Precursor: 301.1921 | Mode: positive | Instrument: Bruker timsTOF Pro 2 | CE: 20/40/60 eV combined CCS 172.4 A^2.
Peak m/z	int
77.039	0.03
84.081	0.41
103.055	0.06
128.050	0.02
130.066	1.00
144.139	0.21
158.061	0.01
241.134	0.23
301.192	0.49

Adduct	[M+H]+
Neutral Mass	300.1838
Formula	C18H24N2O2
Fragments	241.134 C15H17N2O+, 130.066 C9H8N+, 84.081 C5H10N+
Diagnostic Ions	130.066 = indolylmethyl (quinolinium); 84.081 = tetrahydropyridinium (piperidine type); 77.039 = phenyl
Smiles	CCCOC1CCCN(C(=O)Cc2c[nH]c3ccccc23)C1
